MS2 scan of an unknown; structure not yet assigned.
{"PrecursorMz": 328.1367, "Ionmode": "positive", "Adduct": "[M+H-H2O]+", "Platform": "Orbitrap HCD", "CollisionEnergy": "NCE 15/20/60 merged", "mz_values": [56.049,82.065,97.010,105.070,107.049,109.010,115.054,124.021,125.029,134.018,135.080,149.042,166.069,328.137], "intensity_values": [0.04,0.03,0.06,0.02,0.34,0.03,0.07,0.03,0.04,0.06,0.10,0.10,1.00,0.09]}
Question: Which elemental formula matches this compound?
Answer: C19H23NO3S
Question: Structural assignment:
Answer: c1cc(CC(=O)NCC(O)(c2cccs2)C2CC2)ccc1OCC
